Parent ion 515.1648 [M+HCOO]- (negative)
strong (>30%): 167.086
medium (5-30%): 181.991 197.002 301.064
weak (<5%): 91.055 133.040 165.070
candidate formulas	C28H26N2O3S (+0.4 ppm), C23H21F3N6O2 (-2.6 ppm), C18H32F5O4PS (-2.8 ppm), C15H31ClN8O3S2 (+3.6 ppm), C20H25ClF2N6O3 (+4.5 ppm); 152 CHNOPSFCl formulas within 5 ppm
formula	C28H26N2O3S
groups	amide; sulfonamide; benzene ring
smiles	O=C(Nc1ccc(S(=O)(=O)NCCc2ccccc2)cc1)C(c1ccccc1)c1ccccc1
instrument	Orbitrap ID-X
collision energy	60% (normalized)
